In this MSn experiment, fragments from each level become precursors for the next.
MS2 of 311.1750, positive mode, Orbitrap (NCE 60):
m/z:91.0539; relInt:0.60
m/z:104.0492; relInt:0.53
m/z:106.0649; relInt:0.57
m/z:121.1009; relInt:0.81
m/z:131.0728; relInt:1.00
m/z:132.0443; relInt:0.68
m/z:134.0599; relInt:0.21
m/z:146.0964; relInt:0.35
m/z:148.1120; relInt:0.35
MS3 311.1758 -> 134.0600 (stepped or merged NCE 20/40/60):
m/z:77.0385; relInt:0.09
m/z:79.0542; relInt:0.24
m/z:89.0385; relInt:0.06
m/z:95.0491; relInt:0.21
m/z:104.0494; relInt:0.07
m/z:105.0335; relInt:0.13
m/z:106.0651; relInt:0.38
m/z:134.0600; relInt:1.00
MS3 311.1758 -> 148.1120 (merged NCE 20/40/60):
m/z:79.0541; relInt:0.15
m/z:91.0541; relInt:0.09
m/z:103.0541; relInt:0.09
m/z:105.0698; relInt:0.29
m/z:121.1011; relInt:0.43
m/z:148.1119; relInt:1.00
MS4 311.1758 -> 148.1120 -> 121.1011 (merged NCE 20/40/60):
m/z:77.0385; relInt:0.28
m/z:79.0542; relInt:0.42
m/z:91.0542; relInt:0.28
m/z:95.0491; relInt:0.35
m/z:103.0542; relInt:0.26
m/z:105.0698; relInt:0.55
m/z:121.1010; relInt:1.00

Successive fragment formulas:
C19H23N2O2+ -(C11H15NO)-> C8H8NO+
C19H23N2O2+ -(C9H9NO2)-> C10H14N+ -(CHN)-> C9H13+
Which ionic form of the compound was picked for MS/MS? [M+H]+
Which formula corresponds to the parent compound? C19H22N2O2
Which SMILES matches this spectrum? COC(C(=O)NN=Cc1ccc(C)c(C)c1C)c1ccccc1
